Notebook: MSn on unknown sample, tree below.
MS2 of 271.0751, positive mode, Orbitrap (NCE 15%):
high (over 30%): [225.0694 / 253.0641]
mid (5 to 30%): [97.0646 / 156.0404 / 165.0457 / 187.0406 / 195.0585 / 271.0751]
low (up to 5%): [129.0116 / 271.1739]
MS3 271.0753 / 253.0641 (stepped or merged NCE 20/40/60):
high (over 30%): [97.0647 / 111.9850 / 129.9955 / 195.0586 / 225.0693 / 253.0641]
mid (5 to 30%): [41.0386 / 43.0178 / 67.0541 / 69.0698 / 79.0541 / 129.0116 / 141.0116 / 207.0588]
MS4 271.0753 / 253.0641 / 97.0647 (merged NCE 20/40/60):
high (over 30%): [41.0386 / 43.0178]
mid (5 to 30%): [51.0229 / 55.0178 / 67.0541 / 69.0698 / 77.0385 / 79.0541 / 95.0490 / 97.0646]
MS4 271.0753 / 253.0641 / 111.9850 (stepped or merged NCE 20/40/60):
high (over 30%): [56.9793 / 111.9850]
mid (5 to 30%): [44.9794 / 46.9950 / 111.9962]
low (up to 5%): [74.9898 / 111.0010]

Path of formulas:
C11H15N2O4S+, minus H2O gives C11H13N2O3S+, minus C5H4N2O2S gives C6H9O+
C11H15N2O4S+, minus H2O gives C11H13N2O3S+, minus C7H11NO2 gives C4H2NOS+
Q: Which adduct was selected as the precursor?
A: [M+H]+
Q: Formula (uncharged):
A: C11H14N2O4S
Q: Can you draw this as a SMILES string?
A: O=C(NCC1(C(=O)O)CCOCC1)c1cscn1
